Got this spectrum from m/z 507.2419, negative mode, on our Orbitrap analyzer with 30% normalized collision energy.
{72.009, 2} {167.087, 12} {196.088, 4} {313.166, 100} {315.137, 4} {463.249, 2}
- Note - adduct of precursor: [M-H]-
- Formula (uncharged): C31H32N4O3
- What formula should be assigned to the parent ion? C31H31N4O3-
- Can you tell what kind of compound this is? Benzenoids > Benzene and substituted derivatives > Diphenylmethanes
- Predicted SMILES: Cc1cc(Cn2cnc3c2CC(C(=O)O)N(C(=O)C(c2ccccc2)c2ccccc2)C3)ccc1N(C)C
